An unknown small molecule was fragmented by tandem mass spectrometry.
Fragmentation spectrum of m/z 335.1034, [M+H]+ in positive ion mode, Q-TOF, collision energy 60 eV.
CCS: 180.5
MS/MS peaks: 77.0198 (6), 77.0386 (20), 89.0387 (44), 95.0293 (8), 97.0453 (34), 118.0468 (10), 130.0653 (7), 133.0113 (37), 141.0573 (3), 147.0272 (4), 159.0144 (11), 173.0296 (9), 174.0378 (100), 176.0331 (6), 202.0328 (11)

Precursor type [M+H]+; M(neutral) = 335.1034 - 1.0073 = 334.0961 Da.
Within 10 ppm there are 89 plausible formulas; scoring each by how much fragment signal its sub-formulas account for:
C14H17F3N2O2S -0.5 ppm, 100%
C11H16ClFN6O3 +1.4 ppm, 98%
C17H16F2N2OS +2.9 ppm, 100%
C9H12F2N8O4 +3.5 ppm, 100%
No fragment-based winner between C17H16F2N2OS and C9H12F2N8O4; C17H16F2N2OS is assigned (+2.9 ppm, RDBE 10).
Fragment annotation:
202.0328 C11H8NOS+, loss of C6H9F2N
173.0296 C10H7NS+, loss of C7H10F2NO
118.0468 C5H6F2N+, loss of C12H11NOS
97.0453 C6H6F+, loss of C11H11FN2OS
95.0293 C6H4F+, loss of C11H13FN2OS
89.0387 C7H5+, loss of C10H12F2N2OS
77.0386 C6H5+, loss of C11H12F2N2OS; phenyl
Likely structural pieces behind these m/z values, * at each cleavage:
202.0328 *C(=O)c1ccc(-c2csc(C)n2)cc1
173.0296 *c1ccc(-c2csc(C)n2)cc1
77.0386 *c1ccc(*)cc1
Taken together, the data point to Cc1nc(-c2ccc(C(=O)N3CCC(=C(F)F)CC3)cc2)cs1 (C17H16F2N2OS).
Isomeric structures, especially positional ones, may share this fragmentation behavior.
